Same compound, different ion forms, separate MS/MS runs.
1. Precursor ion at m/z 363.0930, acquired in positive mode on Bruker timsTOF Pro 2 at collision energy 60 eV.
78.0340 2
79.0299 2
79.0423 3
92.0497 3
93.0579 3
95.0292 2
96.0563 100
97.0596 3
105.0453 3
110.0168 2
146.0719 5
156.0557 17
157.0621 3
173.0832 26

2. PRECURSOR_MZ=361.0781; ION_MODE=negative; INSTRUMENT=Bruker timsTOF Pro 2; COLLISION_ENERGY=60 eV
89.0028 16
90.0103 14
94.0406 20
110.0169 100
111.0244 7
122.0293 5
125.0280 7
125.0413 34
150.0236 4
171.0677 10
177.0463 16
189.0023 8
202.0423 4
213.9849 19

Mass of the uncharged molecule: 362.0857 from 363.0930 as [M+H]+, 362.0854 from 361.0781 as [M-H]-.
FORMULA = C16H15FN4O3S
FRAGMENTS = from the [M-H]- precursor, 189.0023 C7H6FO3S-, 171.0677 C9H7N4-, 125.0413 C7H6FO-, 94.0406 C4H4N3-, 89.0028 C6HO-
NAME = 4-fluoro-3-methoxy-N-{1-[(pyridin-2-yl)methyl]-1H-pyrazol-5-yl}benzene-1-sulfonamide
SMILES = COc1cc(S(=O)(=O)Nc2ccnn2Cc2ccccn2)ccc1F
